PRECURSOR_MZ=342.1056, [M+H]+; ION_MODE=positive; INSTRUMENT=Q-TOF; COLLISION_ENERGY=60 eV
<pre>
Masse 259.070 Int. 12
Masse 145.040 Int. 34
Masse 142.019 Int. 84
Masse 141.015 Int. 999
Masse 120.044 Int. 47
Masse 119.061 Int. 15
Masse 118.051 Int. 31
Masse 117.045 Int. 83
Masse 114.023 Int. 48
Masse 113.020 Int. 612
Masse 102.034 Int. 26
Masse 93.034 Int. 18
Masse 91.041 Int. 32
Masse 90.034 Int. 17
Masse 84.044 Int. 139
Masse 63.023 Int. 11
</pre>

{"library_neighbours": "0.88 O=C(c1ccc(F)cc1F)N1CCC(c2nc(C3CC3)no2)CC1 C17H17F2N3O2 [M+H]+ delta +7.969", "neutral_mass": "341.0976", "candidate_formulas": "C15H14F3N3O3 (-1.2 ppm), C18H13F2N3O2 (+2.2 ppm), C15H17ClF5N (+4.0 ppm), C11H18F3N5S2 (+8.1 ppm); 82 CHNOPSFCl formulas within 10 ppm", "formula": "C18H13F2N3O2", "precursor_ion": "C18H14F2N3O2+", "fragments": "141.015 C7H3F2O+, 120.044 C7H6NO+, 113.020 C6H3F2+", "smiles": "Cc1cc(=O)[nH]c(-c2cccc(NC(=O)c3ccc(F)c(F)c3)c2)n1"}
